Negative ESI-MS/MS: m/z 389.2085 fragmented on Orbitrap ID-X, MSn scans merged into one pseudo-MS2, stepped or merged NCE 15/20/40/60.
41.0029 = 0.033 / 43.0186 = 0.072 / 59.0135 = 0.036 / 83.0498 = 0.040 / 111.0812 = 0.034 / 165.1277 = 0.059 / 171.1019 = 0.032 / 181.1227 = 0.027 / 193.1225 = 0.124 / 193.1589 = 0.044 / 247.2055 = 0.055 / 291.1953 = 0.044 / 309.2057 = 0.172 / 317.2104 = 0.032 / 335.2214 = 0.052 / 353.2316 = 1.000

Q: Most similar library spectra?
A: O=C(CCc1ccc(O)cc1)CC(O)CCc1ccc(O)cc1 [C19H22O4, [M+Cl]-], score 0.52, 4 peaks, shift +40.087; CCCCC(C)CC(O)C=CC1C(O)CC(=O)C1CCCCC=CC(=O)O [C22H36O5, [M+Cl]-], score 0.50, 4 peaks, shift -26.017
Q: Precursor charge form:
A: [M+Cl]-
Q: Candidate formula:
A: C20H34O5
Q: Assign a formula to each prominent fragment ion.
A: 353.2316 C20H33O5-, 309.2057 C18H29O4-, 193.1225 C12H17O2-, 165.1277 C11H17O-, 43.0186 C2H3O-
Q: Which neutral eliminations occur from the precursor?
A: ClH (hydrogen chloride) to 353.2316
Q: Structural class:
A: Eicosanoids
Q: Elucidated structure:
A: CCCCCC(O)C=CC1C(O)CC(O)C1CC=CCCCC(=O)O
Q: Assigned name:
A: (Z)-7-[(1R,3R,5S)-3,5-dihydroxy-2-[(E,3S)-3-hydroxyoct-1-enyl]cyclopentyl]hept-5-enoic acid
Q: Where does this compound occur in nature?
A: Larix sibirica, Homo sapiens, Allium sativum, Allium cepa and others
